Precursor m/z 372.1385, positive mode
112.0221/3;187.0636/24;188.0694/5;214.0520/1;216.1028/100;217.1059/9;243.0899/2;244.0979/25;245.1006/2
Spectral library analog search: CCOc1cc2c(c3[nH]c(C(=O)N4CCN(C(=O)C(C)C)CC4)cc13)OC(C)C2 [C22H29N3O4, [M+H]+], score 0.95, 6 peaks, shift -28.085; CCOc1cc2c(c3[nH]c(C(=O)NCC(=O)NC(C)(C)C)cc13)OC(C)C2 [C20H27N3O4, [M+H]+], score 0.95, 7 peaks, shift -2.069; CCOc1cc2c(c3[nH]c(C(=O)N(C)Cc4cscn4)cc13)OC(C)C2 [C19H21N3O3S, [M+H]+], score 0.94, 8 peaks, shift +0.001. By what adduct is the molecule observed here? [M+H]+. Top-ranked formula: C19H21N3O3S. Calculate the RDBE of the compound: 11. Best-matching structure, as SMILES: CCOc1cc2c(c3[nH]c(C(=O)NCc4nc(C)cs4)cc13)OC(C)C2. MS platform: Bruker timsTOF Pro 2. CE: 40 eV. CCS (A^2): 197.4.
